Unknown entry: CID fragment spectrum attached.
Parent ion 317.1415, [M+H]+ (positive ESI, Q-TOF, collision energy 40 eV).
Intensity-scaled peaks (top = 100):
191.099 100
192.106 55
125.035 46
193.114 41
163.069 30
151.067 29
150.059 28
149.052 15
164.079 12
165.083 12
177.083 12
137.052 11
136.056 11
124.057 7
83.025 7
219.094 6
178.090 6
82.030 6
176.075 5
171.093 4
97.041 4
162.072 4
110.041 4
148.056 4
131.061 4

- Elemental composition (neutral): C16H17FN4O2
- Give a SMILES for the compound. Cc1nnc(CC(=O)N2CCN(C3CC3)c3ccc(F)cc32)o1
